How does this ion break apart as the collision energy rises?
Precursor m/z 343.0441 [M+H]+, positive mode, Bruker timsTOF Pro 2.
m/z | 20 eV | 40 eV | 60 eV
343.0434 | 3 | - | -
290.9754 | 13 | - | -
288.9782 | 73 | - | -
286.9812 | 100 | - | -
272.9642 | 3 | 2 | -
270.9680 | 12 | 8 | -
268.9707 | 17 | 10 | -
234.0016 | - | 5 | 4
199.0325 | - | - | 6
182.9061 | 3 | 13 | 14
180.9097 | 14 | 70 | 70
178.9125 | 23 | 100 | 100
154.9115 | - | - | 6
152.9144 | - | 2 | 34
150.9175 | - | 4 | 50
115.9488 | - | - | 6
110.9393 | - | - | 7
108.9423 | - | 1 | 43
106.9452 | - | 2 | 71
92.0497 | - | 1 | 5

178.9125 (C5HCl2OS+) becomes the base peak at high energy, while 286.9812 (C11H9Cl2N2OS+) holds that role at low energy.
Which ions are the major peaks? 286.9812 C11H9Cl2N2OS+, 268.9707 C11H7Cl2N2S+, 178.9125 C5HCl2OS+, 150.9175 C4HCl2S+. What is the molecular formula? C15H16Cl2N2OS. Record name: N-[2-(tert-butylamino)phenyl]-2,5-dichlorothiophene-3-carboxamide. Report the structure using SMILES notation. CC(C)(C)Nc1ccccc1NC(=O)c1cc(Cl)sc1Cl.
